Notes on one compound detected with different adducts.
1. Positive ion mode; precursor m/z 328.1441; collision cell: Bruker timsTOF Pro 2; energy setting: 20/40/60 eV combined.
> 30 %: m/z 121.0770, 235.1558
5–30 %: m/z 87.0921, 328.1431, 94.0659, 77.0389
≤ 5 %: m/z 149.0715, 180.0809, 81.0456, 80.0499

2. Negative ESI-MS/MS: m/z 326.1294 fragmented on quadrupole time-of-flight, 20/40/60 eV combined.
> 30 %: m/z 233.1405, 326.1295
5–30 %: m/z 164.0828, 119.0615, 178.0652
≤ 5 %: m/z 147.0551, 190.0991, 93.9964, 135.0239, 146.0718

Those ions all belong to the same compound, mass 327.1368 from 328.1441 as [M+H]+; 327.1367 from 326.1294 as [M-H]-.
Best-fit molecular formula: C13H21N5O3S. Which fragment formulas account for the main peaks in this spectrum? from the [M+H]+ precursor, 235.1558 C12H19N4O+; 149.0715 C8H9N2O+; 121.0770 C7H9N2+; 94.0659 C6H8N+; 87.0921 C4H11N2+. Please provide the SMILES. CNS(=O)(=O)N1CCN(C(=O)C2CCc3cn[nH]c3C2)CC1.
